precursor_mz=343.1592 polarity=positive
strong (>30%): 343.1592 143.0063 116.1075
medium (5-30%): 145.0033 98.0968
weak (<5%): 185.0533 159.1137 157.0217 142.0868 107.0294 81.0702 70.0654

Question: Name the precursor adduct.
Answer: [M+H]+
Question: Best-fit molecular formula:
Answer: C17H24ClFN2O2
Question: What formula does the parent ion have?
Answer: C17H25ClFN2O2+
Question: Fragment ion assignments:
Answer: 143.0063 C7H5ClF+, 116.1075 C6H14NO+, 98.0968 C6H12N+
Question: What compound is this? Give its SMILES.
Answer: N(C(=O)N1CCCC(CO)C1)C(c1ccc(Cl)cc1F)C(C)C
Question: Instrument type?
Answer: Bruker timsTOF Pro 2
Question: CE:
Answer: 20/40/60 eV combined
Question: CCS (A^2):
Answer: 180.0
